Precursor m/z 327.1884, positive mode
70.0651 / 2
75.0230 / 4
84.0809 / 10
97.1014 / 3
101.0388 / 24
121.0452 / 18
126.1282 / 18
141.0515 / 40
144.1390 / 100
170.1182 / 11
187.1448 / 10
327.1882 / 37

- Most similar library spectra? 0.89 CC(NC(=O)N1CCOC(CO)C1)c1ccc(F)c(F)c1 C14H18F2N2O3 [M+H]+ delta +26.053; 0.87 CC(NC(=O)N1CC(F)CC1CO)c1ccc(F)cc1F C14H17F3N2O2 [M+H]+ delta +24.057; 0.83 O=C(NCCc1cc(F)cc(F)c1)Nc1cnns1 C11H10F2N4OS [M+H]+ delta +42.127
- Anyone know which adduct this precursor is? [M+H]+
- Anyone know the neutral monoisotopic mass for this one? 326.1806
- Proposed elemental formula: C17H24F2N2O2
- Determine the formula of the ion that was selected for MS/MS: C17H25F2N2O2+
- Substructures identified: alcohol, urea, benzene ring, piperidine, aryl fluoride
- Structure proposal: CCC1(CO)CCN(C(=O)NC(C)c2ccc(F)cc2F)CC1
- Instrument: Bruker timsTOF Pro 2
- Collision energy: stepped 20/40/60 eV
- CCS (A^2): 177.8
